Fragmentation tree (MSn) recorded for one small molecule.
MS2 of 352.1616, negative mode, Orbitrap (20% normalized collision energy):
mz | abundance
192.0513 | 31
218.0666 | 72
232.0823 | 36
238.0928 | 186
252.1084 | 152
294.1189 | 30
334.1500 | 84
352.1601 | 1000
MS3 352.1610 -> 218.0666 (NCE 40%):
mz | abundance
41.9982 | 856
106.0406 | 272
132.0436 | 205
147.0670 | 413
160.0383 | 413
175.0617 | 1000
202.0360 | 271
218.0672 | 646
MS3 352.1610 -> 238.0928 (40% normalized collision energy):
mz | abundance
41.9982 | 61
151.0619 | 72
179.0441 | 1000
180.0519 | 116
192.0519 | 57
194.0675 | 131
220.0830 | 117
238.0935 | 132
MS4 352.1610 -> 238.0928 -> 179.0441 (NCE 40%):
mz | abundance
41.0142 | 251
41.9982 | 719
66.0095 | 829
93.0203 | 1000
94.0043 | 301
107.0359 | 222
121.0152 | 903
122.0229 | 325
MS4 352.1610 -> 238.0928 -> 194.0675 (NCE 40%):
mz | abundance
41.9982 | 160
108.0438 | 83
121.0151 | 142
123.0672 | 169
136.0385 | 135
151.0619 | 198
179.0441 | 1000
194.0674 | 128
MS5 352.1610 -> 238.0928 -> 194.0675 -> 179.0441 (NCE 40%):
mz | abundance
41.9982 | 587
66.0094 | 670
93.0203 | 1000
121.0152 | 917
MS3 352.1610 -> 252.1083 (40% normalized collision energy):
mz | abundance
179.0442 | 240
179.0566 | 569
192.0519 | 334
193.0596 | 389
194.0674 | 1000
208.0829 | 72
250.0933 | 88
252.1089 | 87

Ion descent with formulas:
C15H22N5O5- -(C6H14O3)-> C9H8N5O2-
C15H22N5O5- -(C6H10O2)-> C9H12N5O3- -(C3H7O)-> C6H5N5O2-
C15H22N5O5- -(C6H10O2)-> C9H12N5O3- -(C2H4O)-> C7H8N5O2- -(CH3)-> C6H5N5O2-
C15H22N5O5- -(C5H8O2)-> C10H14N5O3-
1. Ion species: [M-H]-
2. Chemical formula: C15H23N5O5
3. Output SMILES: Cn1c(=O)[nH]c(=O)c2c1nc(NCC(C)O)n2CC(O)COCC=C
